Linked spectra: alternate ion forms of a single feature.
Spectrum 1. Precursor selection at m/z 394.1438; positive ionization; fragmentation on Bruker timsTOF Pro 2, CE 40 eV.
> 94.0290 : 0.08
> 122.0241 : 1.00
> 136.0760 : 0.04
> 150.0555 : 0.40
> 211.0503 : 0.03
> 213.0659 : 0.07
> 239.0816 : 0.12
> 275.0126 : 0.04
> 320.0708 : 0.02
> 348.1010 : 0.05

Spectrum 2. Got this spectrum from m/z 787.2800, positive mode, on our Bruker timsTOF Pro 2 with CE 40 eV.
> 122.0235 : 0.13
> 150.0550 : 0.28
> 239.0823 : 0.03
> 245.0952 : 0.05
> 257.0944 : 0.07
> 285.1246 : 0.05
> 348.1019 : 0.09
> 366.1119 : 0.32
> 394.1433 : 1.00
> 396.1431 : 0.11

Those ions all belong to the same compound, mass 393.1365 from 394.1438 as [M+H]+; 393.1364 from 787.2800 as [2M+H]+.
formula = C18H23N3O5S
fragments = from the [M+H]+ precursor, 348.1010 C16H18N3O4S+, 239.0816 C14H11N2O2+, 150.0555 C8H8NO2+, 122.0241 C6H4NO2+, 94.0290 C5H4NO+
smiles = CCOc1ccc(NC(=O)c2cccnc2OCC)cc1S(=O)(=O)N(C)C
